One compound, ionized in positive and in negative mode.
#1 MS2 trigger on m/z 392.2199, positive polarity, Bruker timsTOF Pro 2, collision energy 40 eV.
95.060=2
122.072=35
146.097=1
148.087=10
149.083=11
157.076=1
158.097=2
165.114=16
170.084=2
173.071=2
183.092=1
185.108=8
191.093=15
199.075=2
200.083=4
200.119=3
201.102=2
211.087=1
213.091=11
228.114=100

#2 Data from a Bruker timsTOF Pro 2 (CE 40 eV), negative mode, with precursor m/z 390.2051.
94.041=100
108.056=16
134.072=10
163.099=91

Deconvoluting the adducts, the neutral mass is 391.2126 from 392.2199 as [M+H]+, 391.2124 from 390.2051 as [M-H]-.
What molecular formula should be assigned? C21H25N7O. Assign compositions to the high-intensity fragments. from the [M+H]+ precursor, 228.114 C13H14N3O+, 191.093 C9H11N4O+, 165.114 C8H13N4+, 149.083 C7H9N4+, 122.072 C6H8N3+. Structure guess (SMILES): CCc1c(NC(=O)N2CCN(c3cnccn3)CC2)cnn1-c1cccc(C)c1.
